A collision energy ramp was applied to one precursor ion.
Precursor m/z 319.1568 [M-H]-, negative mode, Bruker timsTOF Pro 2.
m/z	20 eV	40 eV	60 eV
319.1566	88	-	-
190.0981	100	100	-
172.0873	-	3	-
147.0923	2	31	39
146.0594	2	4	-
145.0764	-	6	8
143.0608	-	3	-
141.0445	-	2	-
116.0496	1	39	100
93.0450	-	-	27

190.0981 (C10H12N3O-) is most intense at low collision energy but is overtaken by 116.0496 (C8H6N-) at high collision energy.
1. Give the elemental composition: C19H20N4O
2. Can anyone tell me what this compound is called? 6-[(cyclopropylmethyl)amino]-N-[(1H-indol-2-yl)methyl]pyridine-3-carboxamide
3. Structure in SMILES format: c1ccc2cc(CNC(=O)c3ccc(NCC4CC4)nc3)[nH]c2c1
